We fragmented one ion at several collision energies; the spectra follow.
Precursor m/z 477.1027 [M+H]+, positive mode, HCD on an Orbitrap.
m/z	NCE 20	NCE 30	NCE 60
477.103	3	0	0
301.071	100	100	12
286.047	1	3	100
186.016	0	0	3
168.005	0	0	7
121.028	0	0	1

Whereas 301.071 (C16H13O6+) is the most intense fragment under gentle conditions, 286.047 (C15H10O6+) prevails under harsh ones.
1. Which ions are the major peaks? 301.071 C16H13O6+; 286.047 C15H10O6+
2. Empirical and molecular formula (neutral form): C22H20O12
3. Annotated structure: COc1c(OC2OC(C(=O)O)C(O)C(O)C2O)cc2oc(-c3ccc(O)cc3)cc(=O)c2c1O
4. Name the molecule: 6-O-Methylscutellarin
